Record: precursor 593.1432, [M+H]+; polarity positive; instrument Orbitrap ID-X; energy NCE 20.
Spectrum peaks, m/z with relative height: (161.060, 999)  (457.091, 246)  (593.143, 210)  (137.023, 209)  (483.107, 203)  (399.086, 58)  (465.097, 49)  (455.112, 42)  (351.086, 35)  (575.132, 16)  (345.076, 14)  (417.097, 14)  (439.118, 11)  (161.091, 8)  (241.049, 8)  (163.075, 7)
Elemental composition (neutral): C34H24O10
Any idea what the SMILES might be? CC12CC(c3ccc(O)cc3O1)C13OC1(c1ccc(O)cc1O)Oc1cc(-c4cc5ccc(O)cc5o4)cc(O)c1C3C2=O
Structure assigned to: Mulberrofuran q
